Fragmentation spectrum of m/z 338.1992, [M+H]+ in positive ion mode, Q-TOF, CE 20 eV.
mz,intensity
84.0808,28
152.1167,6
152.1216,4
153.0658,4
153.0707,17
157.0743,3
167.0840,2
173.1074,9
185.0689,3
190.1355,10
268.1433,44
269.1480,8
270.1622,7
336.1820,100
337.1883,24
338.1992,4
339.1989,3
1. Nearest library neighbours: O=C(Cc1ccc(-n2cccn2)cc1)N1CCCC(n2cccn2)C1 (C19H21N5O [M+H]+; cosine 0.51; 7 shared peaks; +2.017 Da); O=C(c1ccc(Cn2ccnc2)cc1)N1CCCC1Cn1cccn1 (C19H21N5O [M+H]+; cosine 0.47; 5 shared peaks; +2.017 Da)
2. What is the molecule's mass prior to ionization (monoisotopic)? 337.1903
3. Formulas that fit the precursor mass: C16H24FN5O2 (+1.5 ppm), C19H23N5O (+4.9 ppm), C11H27N7O3S (+6.9 ppm), C11H22F3N9 (-9.2 ppm), C14H32N3O2PS (-10.0 ppm); 24 CHNOPSFCl formulas within 10 ppm
4. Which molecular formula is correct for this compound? C19H23N5O
5. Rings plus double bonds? 11
6. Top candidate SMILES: CC(C)(C)c1nn(-c2ccccc2)cc1CNc1nnc(C2CC2)o1
7. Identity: N-[(3-tert-butyl-1-phenyl-1H-pyrazol-4-yl)methyl]-5-cyclopropyl-1,3,4-oxadiazol-2-amine
